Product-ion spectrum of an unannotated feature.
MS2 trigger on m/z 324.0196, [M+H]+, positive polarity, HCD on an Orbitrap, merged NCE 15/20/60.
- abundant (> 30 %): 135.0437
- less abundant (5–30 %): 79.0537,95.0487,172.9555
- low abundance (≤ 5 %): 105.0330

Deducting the [M+H]+ adduct from the precursor gives 324.0196 - 1.0073 = 323.0123 Da.
Entry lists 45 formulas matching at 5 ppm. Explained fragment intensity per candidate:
C8H11Cl2N7OS +0.1 ppm, 100%
C10H8ClF2N3O5 +0.8 ppm, 100%
C12H12Cl2FNO4 -1.3 ppm, 100%
C15H11Cl2NO3 +2.2 ppm, 100%
Coverage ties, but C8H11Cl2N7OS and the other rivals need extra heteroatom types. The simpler C15H11Cl2NO3 is right (+2.2 ppm; RDBE 10).
Here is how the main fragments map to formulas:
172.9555 C7H3Cl2O+, loss of C8H9NO2
135.0437 C8H7O2+, loss of C7H5Cl2NO; methylenedioxybenzyl or methoxybenzoyl
105.0330 C7H5O+, loss of C8H7Cl2NO2; benzoyl
95.0487 C6H7O+, loss of C9H5Cl2NO2
79.0537 C6H7+, loss of C9H5Cl2NO3
Substructure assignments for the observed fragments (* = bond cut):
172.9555 *C(=O)c1c(Cl)cccc1Cl
135.0437 *Cc1ccc2c(c1)OCO2
Is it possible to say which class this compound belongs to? Benzene and substituted derivatives / Benzoic acids and derivatives
The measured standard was Alda-1 (C15H11Cl2NO3), SMILES O=C(NCc1ccc2c(c1)OCO2)c1c(Cl)cccc1Cl.
